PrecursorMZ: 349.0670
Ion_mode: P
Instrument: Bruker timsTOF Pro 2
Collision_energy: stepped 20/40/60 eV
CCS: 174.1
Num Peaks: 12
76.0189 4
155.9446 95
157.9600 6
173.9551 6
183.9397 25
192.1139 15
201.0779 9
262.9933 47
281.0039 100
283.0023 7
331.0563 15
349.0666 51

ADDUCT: [M+H]+
FORMULA: C15H17BrN4O
SMILES: Cc1cc(NC(=O)c2ncccc2Br)nn1C(C)C1CC1
NAME: 3-bromo-N-[1-(1-cyclopropylethyl)-5-methyl-1H-pyrazol-3-yl]pyridine-2-carboxamide
